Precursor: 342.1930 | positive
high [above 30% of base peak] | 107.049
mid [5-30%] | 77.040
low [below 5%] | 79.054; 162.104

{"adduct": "[M+H]+", "candidate_formulas": "C18H23N5O2 (+1.6 ppm), C13H24ClN9 (+4.1 ppm), C13H23F4N5O (+5.4 ppm); 32 CHNOPSFCl formulas within 10 ppm", "formula": "C18H23N5O2", "diagnostic_ions": "107.049 = hydroxybenzyl; 77.040 = phenyl", "name": "2-[4-({[1-(pyridazin-3-yl)piperidin-3-yl]amino}methyl)phenoxy]acetamide", "smiles": "NC(=O)COc1ccc(CNC2CCCN(c3cccnn3)C2)cc1", "instrument": "Bruker timsTOF Pro 2", "collision_energy": "60 eV", "ccs": "172.6"}
